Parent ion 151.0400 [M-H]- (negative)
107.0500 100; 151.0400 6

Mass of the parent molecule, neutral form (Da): 152.0473
Formula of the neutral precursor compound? C8H8O3
Fragment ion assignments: 107.0500 C7H7O-
Instrument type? Orbitrap ID-X
CE: NCE 20%
